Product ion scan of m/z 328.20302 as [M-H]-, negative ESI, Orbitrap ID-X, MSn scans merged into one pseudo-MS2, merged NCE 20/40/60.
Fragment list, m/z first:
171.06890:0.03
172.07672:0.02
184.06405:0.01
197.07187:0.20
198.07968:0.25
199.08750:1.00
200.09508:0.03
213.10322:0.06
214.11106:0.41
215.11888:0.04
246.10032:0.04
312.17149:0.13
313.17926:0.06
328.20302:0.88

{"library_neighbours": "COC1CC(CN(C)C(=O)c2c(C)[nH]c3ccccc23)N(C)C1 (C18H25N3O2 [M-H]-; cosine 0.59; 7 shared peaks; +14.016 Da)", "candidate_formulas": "C19H27N3O2 (-0.1 ppm), C9H25F2N9O2 (+1.1 ppm), C14H28ClN7 (+2.5 ppm), C14H30F3N3S (-2.9 ppm); 11 CHNOPSFCl formulas within 5 ppm", "formula": "C19H27N3O2", "precursor_ion": "C19H26N3O2-", "fragments": "313.17926 C18H23N3O2-; 312.17149 C18H22N3O2-; 215.11888 C13H15N2O-; 214.11106 C13H14N2O-; 213.10322 C13H13N2O-; 199.08750 C12H11N2O-; 198.07968 C12H10N2O-; 197.07187 C12H9N2O-", "neutral_losses": "CH3 (a methyl radical) to 313.17926", "smiles": "Cc1[nH]c2ccc(N(C)C)cc2c(=O)c1CN1CC(C)OC(C)C1"}
